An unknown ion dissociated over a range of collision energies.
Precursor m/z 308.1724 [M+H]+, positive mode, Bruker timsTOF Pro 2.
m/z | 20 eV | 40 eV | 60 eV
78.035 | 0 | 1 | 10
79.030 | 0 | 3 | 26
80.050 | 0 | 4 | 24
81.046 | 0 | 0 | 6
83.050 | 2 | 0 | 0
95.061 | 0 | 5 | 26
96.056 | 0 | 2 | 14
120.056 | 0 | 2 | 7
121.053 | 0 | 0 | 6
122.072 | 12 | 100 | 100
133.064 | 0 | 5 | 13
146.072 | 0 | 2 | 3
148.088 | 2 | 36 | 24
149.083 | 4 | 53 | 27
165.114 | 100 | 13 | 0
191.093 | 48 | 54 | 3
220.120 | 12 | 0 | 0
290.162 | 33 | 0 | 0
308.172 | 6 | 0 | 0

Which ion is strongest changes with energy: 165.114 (C8H13N4+) at the low end, 122.072 (C6H8N3+) at the high end.
Which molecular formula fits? C14H21N5O3. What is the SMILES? CCC(CNC(=O)N1CCN(c2ncccn2)CC1)C(=O)O.
